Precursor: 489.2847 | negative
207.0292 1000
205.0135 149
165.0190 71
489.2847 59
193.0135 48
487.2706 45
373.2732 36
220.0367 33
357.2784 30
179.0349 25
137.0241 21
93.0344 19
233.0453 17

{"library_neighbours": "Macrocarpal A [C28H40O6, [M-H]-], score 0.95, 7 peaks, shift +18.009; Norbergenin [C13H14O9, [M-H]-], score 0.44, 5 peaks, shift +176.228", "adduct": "[M-H]-", "candidate_formulas": "C29H43FO3S (+0.6 ppm), C27H45F3S2 (+1.0 ppm), C18H40F2N6O7 (-1.4 ppm), C28H42O7 (-2.2 ppm), C16H40ClFN10O4 (+2.7 ppm); 63 CHNOPSFCl formulas within 5 ppm", "formula": "C28H42O7", "fragments": "207.0292 C10H7O5-; 205.0135 C10H5O5-; 165.0190 C8H5O4-", "smiles": "CC(C)CC(c1c(O)c(C=O)c(O)c(C=O)c1O)C1CCC(C)(O)C2CC(C(C)(C)O)CCC12C", "name": "Macrocarpal J", "reported_from": "Eucalyptus globulus", "instrument": "Orbitrap ID-X", "collision_energy": "NCE 60%"}
